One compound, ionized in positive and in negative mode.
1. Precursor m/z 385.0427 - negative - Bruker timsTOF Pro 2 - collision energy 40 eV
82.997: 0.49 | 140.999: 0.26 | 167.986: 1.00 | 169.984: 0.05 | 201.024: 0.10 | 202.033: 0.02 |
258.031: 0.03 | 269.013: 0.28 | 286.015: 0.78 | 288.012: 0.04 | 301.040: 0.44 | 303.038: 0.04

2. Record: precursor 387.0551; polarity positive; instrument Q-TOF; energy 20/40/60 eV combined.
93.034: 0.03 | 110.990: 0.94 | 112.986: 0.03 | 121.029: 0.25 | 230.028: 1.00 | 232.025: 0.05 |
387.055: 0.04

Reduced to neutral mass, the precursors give 386.0500 from 385.0427 as [M-H]-; 386.0478 from 387.0551 as [M+H]+.
Q: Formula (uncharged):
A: C19H15ClN2O3S
Q: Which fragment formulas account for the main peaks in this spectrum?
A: from the [M+H]+ precursor, 230.028 C12H8NO2S+; 110.990 C5H3OS+; 93.034 C6H5O+
Q: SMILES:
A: COc1ccc(Cl)cc1NC(=O)c1ccc(NC(=O)c2cccs2)cc1
Q: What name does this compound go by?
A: N-{4-[(5-chloro-2-methoxyphenyl)carbamoyl]phenyl}thiophene-2-carboxamide
